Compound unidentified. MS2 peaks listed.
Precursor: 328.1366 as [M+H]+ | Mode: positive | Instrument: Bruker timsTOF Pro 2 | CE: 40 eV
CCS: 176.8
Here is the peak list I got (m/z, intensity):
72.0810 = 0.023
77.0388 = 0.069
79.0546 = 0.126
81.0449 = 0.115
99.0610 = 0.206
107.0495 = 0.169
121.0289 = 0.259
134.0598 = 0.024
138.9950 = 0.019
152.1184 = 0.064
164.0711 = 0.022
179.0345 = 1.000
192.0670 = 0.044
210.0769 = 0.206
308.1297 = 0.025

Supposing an [M+H]+ ion, M works out to 328.1366 - 1.0073 = 327.1293 Da.
Formula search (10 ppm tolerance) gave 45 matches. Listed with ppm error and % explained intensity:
C11H17N7O5 +0.6 ppm, 89%
C16H19F2NO4 +3.4 ppm, 94%
C16H22FNO3S -3.4 ppm, 94%
C9H22FN7OS2 -5.5 ppm, 88%
C15H17N7S +8.3 ppm, 90%
Result: C16H19F2NO4 (+3.4 ppm, RDBE 7). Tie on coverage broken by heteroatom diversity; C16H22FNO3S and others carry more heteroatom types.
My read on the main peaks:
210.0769 C10H12NO4+, loss of C6H8F2
179.0345 C9H7O4+, loss of C7H13F2N
121.0289 C7H5O2+, loss of C9H15F2NO2
107.0495 C7H7O+, loss of C9H13F2NO3
99.0610 C6H8F+, loss of C10H12FNO4
79.0546 C6H7+, loss of C10H13F2NO4
77.0388 C6H5+, loss of C10H15F2NO4; phenyl
Each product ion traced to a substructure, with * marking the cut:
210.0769 *N(C)C(=O)c1ccc(OCC(=O)O)cc1
179.0345 *C(=O)c1ccc(OCC(=O)O)cc1
121.0289 *Oc1ccc(C(*)=O)cc1
107.0495 *COc1ccc(*)cc1
Everything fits CN(C(=O)c1ccc(OCC(=O)O)cc1)C1CCC(F)(F)CC1, a C16H19F2NO4 molecule.
